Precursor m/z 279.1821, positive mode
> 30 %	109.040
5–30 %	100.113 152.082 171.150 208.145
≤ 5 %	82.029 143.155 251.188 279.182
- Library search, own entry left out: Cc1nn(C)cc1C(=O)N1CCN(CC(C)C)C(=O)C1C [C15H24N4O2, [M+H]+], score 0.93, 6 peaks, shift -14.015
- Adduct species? [M+H]+
- Empirical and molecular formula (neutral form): C14H22N4O2
- Formula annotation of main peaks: 208.145 C11H18N3O+, 171.150 C9H19N2O+, 152.082 C7H10N3O+, 109.040 C5H5N2O+, 100.113 C6H14N+
- Compound: 3-methyl-4-(5-methyl-1H-pyrazole-4-carbonyl)-1-(2-methylpropyl)piperazin-2-one
- SMILES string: O=C1C(C)N(C(=O)c2cn[nH]c2C)CCN1CC(C)C
- Instrument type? Bruker timsTOF Pro 2
- Energy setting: stepped 20/40/60 eV
- CCS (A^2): 168.8
